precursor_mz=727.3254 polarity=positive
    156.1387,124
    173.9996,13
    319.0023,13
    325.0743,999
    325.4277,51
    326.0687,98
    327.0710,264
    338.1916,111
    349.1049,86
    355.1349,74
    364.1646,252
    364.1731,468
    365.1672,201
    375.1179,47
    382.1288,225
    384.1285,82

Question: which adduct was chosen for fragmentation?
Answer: [2M+H]+
Question: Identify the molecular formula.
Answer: C21H21N3O3
Question: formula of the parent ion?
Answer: C42H43N6O6+
Question: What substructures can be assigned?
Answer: amide; benzene ring; piperidine
Question: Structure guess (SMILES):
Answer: CC(=O)N1CCCC(C(=O)Nc2ccc(-c3nc4ccccc4o3)cc2)C1
Question: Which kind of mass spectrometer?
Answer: Bruker timsTOF Pro 2
Question: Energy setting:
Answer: 40 eV
Question: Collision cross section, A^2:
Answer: 259.6
